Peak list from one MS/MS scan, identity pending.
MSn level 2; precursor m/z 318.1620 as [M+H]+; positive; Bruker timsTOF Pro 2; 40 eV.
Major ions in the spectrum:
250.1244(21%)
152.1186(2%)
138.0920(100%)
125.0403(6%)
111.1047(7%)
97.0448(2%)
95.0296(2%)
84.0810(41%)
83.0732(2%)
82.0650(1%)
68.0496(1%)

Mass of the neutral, [M+H]+ basis: 318.1620 - 1.0073 = 317.1547 Da
A 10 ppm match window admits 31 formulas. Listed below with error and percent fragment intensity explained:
C10H20FN9S +0.3 ppm, 100%
C14H21F2N3O3 -1.2 ppm, 100%
C17H20FN3O2 +2.4 ppm, 100%
C12H21ClFN7 +5.1 ppm, 100%
C10H17F2N9O +7.3 ppm, 100%
Explained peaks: C17H20FN3O2 ties C10H20FN9S. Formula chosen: C17H20FN3O2 (+2.4 ppm, RDBE 9).
Major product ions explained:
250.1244 C14H17FNO2+, loss of C3H4N2
125.0403 C7H6FO+, loss of C10H15N3O
111.1047 C7H13N+, loss of C10H8FN2O2
84.0810 C5H10N+, loss of C12H11FN2O2
This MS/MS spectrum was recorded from O=C(CCOc1cccc(F)c1)N1CCCC1Cn1cccn1, which has the formula C17H20FN3O2.
